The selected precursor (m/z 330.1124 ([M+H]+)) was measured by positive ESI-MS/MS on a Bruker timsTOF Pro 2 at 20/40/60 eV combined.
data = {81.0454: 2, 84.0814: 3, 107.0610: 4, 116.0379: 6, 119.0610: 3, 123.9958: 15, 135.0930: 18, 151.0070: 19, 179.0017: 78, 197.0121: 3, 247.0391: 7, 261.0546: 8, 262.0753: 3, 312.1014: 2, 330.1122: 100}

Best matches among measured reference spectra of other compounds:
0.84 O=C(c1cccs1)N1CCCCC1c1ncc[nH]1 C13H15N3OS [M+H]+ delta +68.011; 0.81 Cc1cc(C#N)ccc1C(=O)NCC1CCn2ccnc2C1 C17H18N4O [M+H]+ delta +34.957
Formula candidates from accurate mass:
C14H15N7OS (-2.3 ppm), C16H16ClN5O (+2.4 ppm), C9H18F2N5O4P (-4.0 ppm), C12H22Cl2FN3O2 (-6.6 ppm), C16H21F2NS2 (-9.8 ppm); 62 CHNOPSFCl formulas within 10 ppm
Assigned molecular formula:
C16H16ClN5O
Annotate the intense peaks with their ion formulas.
179.0017 C8H4ClN2O+, 151.0070 C7H4ClN2+, 107.0610 C6H7N2+
Class-specific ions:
84.0814 = tetrahydropyridinium (piperidine type)
Deduced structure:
O=C(c1cc2cc(Cl)ccn2n1)N1CCCCC1c1ncc[nH]1
Library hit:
1-{5-chloropyrazolo[1,5-a]pyridine-2-carbonyl}-2-(1H-imidazol-2-yl)piperidine
